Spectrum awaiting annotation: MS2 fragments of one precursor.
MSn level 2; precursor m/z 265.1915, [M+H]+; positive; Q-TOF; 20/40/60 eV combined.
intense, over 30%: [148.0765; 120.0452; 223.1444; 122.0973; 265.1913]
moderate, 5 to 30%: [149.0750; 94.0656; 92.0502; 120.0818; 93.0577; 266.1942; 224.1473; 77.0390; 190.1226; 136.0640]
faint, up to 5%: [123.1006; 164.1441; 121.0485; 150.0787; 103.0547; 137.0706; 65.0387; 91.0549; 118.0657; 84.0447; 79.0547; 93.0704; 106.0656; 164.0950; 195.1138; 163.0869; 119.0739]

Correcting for [M+H]+, the parent compound comes out at 265.1915 - 1.0073 = 264.1842 Da.
10 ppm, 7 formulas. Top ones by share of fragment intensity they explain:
C8H24N8S -0.9 ppm, 18%
C15H24N2O2 +1.7 ppm, 87%
C10H25ClN6 +4.9 ppm, 49%
C8H21FN8O +7.5 ppm, 47%
For C15H24N2O2, m/z 164.1441 corresponds to C11H18N+; C10H25ClN6 offers no such fragment.
The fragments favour C15H24N2O2 (+1.7 ppm; RDBE 5).
Fragment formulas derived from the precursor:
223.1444 C12H19N2O2+, loss of propene (C3H6)
148.0765 C9H10NO+, loss of C6H15NO
122.0973 C8H12N+, loss of C7H13NO2
120.0452 C7H6NO+, loss of C8H19NO
94.0656 C6H8N+, loss of C9H17NO2
The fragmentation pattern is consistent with CCN(c1ccc(C(=O)NCC(C)O)cc1)C(C)C, formula C15H24N2O2.
